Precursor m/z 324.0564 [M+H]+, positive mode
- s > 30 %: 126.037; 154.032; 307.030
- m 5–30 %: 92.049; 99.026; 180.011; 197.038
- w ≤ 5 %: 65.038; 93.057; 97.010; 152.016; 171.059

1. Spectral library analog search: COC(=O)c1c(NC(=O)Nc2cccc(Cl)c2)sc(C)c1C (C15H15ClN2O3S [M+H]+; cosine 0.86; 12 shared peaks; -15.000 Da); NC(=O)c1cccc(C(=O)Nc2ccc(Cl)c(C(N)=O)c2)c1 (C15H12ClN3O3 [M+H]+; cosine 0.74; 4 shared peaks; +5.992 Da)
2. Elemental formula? C14H14ClN3O2S
3. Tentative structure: Cc1c(C)sc(NC(=O)Nc2ccc(Cl)cc2)c1C(N)=O
4. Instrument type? Orbitrap ID-X
5. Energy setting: stepped or merged NCE 15/20/60
